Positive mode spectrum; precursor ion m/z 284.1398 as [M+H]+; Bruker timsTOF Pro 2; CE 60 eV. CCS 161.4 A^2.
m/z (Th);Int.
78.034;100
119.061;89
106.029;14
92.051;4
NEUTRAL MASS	283.1321
FORMULA	C16H17N3O2
PRECURSOR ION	C16H18N3O2+
GROUPS	amide, benzene ring, pyridine
SMILES	CC(=O)NCc1ccc(N(C)C(=O)c2ccncc2)cc1
NAME	N-[4-(acetamidomethyl)phenyl]-N-methylpyridine-4-carboxamide
